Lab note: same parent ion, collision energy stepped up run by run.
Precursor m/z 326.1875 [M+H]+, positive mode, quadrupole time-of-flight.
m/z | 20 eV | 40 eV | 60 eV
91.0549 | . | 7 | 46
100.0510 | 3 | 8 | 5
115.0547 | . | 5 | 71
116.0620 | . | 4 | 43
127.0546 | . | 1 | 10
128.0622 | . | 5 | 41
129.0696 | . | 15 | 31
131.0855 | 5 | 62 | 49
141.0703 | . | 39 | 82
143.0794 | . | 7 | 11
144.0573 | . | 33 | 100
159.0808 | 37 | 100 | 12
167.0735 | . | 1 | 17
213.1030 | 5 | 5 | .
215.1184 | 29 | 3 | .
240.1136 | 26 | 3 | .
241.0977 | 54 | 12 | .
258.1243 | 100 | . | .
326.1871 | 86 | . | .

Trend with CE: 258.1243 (C14H16N3O2+) dominant early, 144.0573 (C8H6N3+) dominant late.
Question: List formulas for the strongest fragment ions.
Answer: 258.1243 C14H16N3O2+, 241.0977 C14H13N2O2+, 240.1136 C14H14N3O+, 215.1184 C13H15N2O+, 144.0573 C8H6N3+, 131.0855 C10H11+, 129.0696 C10H9+, 116.0620 C9H8+
Question: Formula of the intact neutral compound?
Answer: C19H23N3O2
Question: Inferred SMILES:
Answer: Cc1ccccc1C1CC1c1nc(CC(=O)NC2CCCC2)no1
